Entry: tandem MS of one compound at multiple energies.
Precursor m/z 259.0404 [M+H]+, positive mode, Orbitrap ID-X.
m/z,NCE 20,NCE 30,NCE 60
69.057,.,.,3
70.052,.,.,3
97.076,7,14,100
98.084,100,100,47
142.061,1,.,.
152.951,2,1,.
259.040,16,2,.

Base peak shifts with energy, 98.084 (C5H10N2+) first, then 97.076 (C5H9N2+) at the top of the ramp.
Give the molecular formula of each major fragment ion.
98.084 C5H10N2+, 97.076 C5H9N2+
Composition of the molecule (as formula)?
C11H12Cl2N2O
So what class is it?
Benzene and substituted derivatives / Halobenzenes
Identify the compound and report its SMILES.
CC(Oc1c(Cl)cccc1Cl)C1=NCCN1
What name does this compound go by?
Lofexidine
